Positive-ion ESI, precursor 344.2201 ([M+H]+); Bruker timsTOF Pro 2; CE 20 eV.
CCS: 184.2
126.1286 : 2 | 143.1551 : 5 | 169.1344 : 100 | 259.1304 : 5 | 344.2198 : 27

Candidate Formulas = C17H25N7O (+2.2 ppm), C14H31F2N3O2S (+6.8 ppm), C19H34ClNS (+8.1 ppm), C16H32F3NOS (-8.3 ppm); 23 CHNOPSFCl formulas within 10 ppm
Formula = C17H25N7O
Neutral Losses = C5H11N (piperidine) to 259.1304
Groups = tertiary amine; urea; pyridine; piperidine
Smiles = C(=O)(NCc1cccnc1-n1cncn1)NC(C)CN1CCCCC1
